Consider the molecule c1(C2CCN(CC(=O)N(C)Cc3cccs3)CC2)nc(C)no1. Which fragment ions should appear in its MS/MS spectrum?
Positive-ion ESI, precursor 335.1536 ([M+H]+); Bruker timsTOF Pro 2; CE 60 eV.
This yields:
strong (>30%): 97.0115 137.0718
medium (5-30%): 69.0452 80.0499 83.0244 83.0607 94.0659 96.0816 99.0069 180.1136
weak (<5%): 68.0496 68.9798 81.0341 109.0765 123.0925
